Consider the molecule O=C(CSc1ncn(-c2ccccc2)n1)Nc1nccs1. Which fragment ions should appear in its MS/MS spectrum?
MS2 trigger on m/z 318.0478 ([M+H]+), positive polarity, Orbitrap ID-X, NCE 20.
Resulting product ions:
Large, above 30% of base peak	218.0383 [C10H8N3OS+]
Medium, 5-30%	101.0167 [C3H5N2S+] 190.0434 [C9H8N3S+] 208.0540
Small, below 5%	178.0434 [C8H8N3S+] 318.0477 [C13H12N5OS2+]
